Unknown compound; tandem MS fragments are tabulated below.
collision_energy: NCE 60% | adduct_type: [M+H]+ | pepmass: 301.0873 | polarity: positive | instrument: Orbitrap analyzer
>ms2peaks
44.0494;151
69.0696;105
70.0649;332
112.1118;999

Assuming [M+H]+, what neutral mass results? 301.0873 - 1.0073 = 300.0800 Da.
Of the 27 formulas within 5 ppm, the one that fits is C14H18Cl2N2O (+1.3 ppm, RDBE 6).
Diagnostic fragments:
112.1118 C7H14N+, loss of C7H5Cl2NO
70.0649 C4H8N+, loss of C10H11Cl2NO
69.0696 C5H9+, loss of C9H10Cl2N2O
44.0494 C2H6N+, loss of C12H13Cl2NO
Pieces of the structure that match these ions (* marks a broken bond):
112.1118 *CN1CCC(C)CC1
Result: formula C14H18Cl2N2O, SMILES C1CN(CC(=O)Nc2cc(Cl)cc(Cl)c2)CCC1C
